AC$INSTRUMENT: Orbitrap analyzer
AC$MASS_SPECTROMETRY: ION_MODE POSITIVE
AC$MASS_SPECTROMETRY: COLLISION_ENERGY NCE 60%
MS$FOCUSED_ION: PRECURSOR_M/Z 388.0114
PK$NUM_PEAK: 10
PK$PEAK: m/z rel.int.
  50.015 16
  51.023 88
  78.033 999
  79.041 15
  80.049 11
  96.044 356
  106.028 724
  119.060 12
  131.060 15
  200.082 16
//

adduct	[M+H]+
formula	C17H14BrN3OS
smiles	Cc1nn(C(=O)c2cccnc2)c(C)c1Sc1ccc(Br)cc1
